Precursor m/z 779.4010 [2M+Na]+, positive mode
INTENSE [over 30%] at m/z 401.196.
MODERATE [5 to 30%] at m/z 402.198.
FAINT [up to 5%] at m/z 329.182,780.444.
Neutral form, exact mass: 378.2056. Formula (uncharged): C22H26N4O2. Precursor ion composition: C44H52N8NaO4+. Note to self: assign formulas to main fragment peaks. 401.196 C22H26N4NaO2+. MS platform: Bruker timsTOF Pro 2. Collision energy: 20 eV. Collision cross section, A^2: 280.4.
